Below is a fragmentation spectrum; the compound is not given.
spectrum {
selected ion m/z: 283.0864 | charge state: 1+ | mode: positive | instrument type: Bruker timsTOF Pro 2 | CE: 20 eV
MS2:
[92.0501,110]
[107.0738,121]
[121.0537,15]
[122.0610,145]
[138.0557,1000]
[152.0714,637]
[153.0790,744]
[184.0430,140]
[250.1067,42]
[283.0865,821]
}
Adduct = [M+H]+
Formula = C11H14N4O3S
Smiles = COc1ccnc(CSc2n[nH]c(=O)n2C)c1OC
